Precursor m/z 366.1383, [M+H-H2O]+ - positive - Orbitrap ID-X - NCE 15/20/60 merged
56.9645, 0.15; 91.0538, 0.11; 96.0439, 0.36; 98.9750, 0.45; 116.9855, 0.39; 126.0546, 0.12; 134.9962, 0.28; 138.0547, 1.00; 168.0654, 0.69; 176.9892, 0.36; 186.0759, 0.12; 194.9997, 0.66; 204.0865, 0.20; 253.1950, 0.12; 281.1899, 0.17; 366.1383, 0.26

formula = C14H25NO11
fragments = 204.0865 C8H14NO5+; 186.0759 C8H12NO4+; 168.0654 C8H10NO3+; 138.0547 C7H8NO2+; 126.0546 C6H8NO2+; 96.0439 C5H6NO+
neutral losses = C6H10O5 (an anhydrohexose) to 204.0865, C6H12O6 (a hexose) to 186.0759
class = Organic oxygen compounds / Organooxygen compounds
smiles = CC(=O)NC1C(O)OC(CO)C(OC2OC(CO)C(O)C(O)C2O)C1O
name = N-acetyllactosamine
